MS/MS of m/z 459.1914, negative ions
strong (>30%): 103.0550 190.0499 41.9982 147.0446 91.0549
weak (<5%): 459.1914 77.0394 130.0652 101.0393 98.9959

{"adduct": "[M-H]-", "candidate_formulas": "C20H33FN4O3S2 (+1.9 ppm), C27H28N2O5 (-2.5 ppm), C27H34ClFOS (-3.5 ppm); 103 CHNOPSFCl formulas within 5 ppm", "formula": "C27H28N2O5", "diagnostic_ions": "41.9982 = cyanate", "smiles": "COc1cc2c(cc1OC)C(c1ccccc1)N(C(=O)NC(Cc1ccccc1)C(=O)O)CC2", "instrument": "Orbitrap ID-X, MSn scans merged into one pseudo-MS2", "collision_energy": "NCE 20/30/40/60 merged"}
